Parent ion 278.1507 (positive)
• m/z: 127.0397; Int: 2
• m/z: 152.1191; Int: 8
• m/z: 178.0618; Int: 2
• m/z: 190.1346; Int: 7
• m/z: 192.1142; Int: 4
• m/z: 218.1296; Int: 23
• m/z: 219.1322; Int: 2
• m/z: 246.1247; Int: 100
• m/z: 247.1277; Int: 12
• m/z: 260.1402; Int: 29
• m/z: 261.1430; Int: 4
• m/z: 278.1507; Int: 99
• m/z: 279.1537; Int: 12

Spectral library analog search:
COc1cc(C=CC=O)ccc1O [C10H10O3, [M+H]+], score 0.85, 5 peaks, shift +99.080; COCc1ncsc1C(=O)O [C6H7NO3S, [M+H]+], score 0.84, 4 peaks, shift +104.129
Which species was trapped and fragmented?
[M+H]+
Formula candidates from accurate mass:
C14H19N3O3 (+2.8 ppm), C13H24ClNO3 (-3.8 ppm), C11H23N3O3S (-9.3 ppm); 12 CHNOPSFCl formulas within 10 ppm
Q: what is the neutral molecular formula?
C14H19N3O3
What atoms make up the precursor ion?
C14H20N3O3+
Name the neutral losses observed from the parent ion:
H2O (water) to 260.1402; CH4O (methanol) to 246.1247
Q: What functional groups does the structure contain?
ester; amide; methoxy; pyrazole
Which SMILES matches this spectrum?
C1CCC(c2cc(NC(=O)C3CC3C(=O)OC)n[nH]2)C1
MS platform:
Bruker timsTOF Pro 2
Which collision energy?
20 eV
Collision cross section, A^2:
174.6
